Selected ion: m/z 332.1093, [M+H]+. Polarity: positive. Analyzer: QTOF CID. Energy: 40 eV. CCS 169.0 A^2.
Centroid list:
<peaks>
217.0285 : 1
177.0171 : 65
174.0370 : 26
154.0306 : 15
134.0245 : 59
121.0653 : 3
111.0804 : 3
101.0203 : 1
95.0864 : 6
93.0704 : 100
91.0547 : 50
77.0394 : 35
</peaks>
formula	C15H16F3NO4
smiles	Cc1occ(C(F)(F)F)c1C(=O)NC1CC2CC(C(=O)O)CC21
